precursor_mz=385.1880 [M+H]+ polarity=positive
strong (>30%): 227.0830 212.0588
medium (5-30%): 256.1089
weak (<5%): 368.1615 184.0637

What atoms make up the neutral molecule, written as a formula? C20H24N4O4
Functional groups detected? amide; methoxy; aniline nitrogen; benzene ring; pyridine
Structure, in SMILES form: COc1ccccc1Nc1ncccc1C(=O)NCC1(C(N)=O)CCOCC1
Instrument: Bruker timsTOF Pro 2
CE: 40 eV
Collision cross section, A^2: 197.5
